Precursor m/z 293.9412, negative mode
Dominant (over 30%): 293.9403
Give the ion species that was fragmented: [M-H]-. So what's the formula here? C7H6ClN3O4S2. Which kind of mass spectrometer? Orbitrap ID-X. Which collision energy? NCE 20.
